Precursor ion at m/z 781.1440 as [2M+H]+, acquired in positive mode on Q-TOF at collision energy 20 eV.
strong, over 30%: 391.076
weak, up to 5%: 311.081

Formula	C18H15FN2O5S
